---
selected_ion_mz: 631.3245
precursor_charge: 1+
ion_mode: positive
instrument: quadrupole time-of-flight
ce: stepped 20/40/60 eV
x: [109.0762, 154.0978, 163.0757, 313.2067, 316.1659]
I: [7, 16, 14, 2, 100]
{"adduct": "[2M+H]+", "formula": "C17H21N3O3", "fragments": "316.1659 C17H22N3O3+; 163.0757 C10H11O2+; 154.0978 C7H12N3O+; 109.0762 C6H9N2+", "smiles": "Cc1n[nH]c(C)c1CC(=O)NC(C)(C)c1ccc2c(c1)OCO2", "name": "N-[2-(1,3-dioxaindan-5-yl)propan-2-yl]-2-(3,5-dimethyl-1H-pyrazol-4-yl)acetamide"}
